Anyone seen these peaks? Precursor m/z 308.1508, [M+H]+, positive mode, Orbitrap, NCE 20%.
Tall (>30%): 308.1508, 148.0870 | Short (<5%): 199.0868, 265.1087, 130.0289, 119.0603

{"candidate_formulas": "C9H19ClFN9 (-0.2 ppm), C17H17N5O (+0.7 ppm), C11H22ClF4N3 (-1.0 ppm), C17H25NS2 (+2.2 ppm); 11 CHNOPSFCl formulas within 5 ppm", "formula": "C17H17N5O", "smiles": "Cc1ccc(N2CC(N(C)C(=O)c3ccc(C#N)cc3)C2)nn1"}
